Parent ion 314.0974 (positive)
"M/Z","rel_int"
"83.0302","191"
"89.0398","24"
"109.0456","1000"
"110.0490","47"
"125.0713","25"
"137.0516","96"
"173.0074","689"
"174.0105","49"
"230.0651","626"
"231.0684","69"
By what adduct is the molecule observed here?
[M+H]+
Computed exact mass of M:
313.0896
Formula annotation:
C13H16FN3O3S
What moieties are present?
sulfonamide, benzene ring, aryl fluoride
Proposed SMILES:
CCC(NS(=O)(=O)c1ccc(F)c(C)c1)c1noc(C)n1
Compound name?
4-fluoro-3-methyl-N-[1-(5-methyl-1,2,4-oxadiazol-3-yl)propyl]benzene-1-sulfonamide
Which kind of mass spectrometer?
Bruker timsTOF Pro 2
Collision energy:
stepped 20/40/60 eV
CCS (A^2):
168.8
